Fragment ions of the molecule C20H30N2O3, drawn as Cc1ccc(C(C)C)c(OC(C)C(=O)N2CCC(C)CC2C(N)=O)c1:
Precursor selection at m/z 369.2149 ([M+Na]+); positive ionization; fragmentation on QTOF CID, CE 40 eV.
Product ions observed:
94.0262 : 0.064 (C3H5NNaO+)
94.0292 : 0.028 (C5H4NO+)
120.0428 : 0.058 (C5H7NNaO+)
137.0828 : 0.024 (C8H11NO+)
148.0735 : 0.113 (C7H11NNaO+)
149.0815 : 0.082 (C7H12NNaO+)
162.0886 : 0.052 (C8H13NNaO+)
163.0845 : 1.000 (C7H12N2NaO+)
176.1016 : 0.107
191.0813 : 0.026
192.0877 : 0.025 (C8H13N2NaO2+)
219.1128 : 0.031 (C12H15N2O2+)
